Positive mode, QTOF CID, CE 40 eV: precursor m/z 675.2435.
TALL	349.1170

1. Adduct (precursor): [2M+Na]+
2. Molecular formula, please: C18H18N2O4
3. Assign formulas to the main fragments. 349.1170 C18H18N2NaO4+
